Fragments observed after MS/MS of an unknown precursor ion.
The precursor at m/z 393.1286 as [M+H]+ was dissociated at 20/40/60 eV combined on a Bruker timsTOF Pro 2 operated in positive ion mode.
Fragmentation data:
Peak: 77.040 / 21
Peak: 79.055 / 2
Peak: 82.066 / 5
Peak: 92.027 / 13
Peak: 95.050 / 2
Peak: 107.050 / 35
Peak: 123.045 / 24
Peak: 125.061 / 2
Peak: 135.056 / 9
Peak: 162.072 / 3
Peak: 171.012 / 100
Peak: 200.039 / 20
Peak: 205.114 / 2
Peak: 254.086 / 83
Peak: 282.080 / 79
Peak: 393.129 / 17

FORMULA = C19H21FN2O4S
SMILES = COc1ccc(S(=O)(=O)N2CCC(C(=O)Nc3ccc(F)cc3)CC2)cc1
